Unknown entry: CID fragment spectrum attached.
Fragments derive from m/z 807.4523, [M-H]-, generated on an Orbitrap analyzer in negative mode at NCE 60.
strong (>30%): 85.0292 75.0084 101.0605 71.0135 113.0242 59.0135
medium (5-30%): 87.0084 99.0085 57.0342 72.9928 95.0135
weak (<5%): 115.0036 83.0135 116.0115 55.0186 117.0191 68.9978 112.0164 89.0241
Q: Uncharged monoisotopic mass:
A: 808.4609
Q: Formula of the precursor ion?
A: C43H67O14-
Q: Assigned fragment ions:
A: 113.0242 C5H5O3-, 101.0605 C5H9O2-, 85.0292 C4H5O2-, 75.0084 C2H3O3-, 71.0135 C3H3O2-
Q: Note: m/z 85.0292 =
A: C4H5O2-
Q: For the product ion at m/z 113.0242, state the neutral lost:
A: C38H62O11
Q: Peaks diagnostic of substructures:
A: 113.0242 = hexuronic-acid or hexose ring fragment, 59.0135 = acetate or sugar cross-ring ion
Q: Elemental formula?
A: C43H68O14
Q: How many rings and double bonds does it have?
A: 10
Q: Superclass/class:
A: Terpene glycosides
Q: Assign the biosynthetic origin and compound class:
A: Terpenoids / Triterpenoids / Oleanane triterpenoids
Q: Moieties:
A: carboxylic acid; ester; alcohol; glycoside
Q: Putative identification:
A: Gymnemic acid II
Q: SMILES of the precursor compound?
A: CCC(C)C(=O)OC1C(O)C2(COC(C)=O)C(O)CC3(C)C(=CCC4C5(C)CCC(OC6OC(C(=O)O)C(O)C(O)C6O)C(C)(CO)C5CCC43C)C2CC1(C)C
Q: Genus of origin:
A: Gymnema
